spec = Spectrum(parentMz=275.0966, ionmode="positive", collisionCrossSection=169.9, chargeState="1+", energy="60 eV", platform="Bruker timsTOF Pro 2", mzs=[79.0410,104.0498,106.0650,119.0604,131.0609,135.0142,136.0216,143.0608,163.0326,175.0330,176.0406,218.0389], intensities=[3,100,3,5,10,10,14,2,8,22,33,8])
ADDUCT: [M+H]+
FORMULA: C13H14N4OS
NAME: 3-cyclopropyl-1-{[4-(pyridin-4-yl)-1,3-thiazol-2-yl]methyl}urea
SMILES: O=C(NCc1nc(-c2ccncc2)cs1)NC1CC1
